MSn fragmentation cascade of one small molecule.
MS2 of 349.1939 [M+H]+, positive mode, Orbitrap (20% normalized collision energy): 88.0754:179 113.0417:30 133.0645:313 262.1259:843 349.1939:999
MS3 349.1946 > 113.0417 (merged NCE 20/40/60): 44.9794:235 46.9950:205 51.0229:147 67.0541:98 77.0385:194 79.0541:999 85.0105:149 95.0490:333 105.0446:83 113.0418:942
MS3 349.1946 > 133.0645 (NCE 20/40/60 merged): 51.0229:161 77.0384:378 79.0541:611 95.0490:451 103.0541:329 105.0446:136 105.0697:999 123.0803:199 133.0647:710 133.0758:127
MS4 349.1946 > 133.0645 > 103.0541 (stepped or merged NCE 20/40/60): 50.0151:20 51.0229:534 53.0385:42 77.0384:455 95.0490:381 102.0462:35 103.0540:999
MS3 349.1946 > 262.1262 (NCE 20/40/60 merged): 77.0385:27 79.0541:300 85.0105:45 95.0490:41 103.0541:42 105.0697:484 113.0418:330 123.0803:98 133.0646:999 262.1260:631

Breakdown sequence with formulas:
C19H29N2O2S+ -(C13H20N2O2)-> C6H9S+
C19H29N2O2S+ -(C10H20N2OS)-> C9H9O+ -(CH2O)-> C8H7+
C19H29N2O2S+ -(C4H9NO)-> C15H20NOS+
FORMULA: C19H28N2O2S
SMILES: Cc1ccc(C)c(C(=O)NCC2(N3CCOCC3)CCSCC2)c1
